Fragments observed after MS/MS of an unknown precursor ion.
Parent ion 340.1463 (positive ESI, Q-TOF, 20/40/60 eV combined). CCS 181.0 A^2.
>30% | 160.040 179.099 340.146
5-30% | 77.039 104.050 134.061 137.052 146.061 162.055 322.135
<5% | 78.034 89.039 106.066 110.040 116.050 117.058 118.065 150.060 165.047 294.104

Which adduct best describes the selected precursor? [M+H]+
So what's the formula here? C19H18FN3O2
Annotation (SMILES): Cc1ccc2oc(C(=O)Nc3c(F)cccc3N3CCCC3)cc2n1
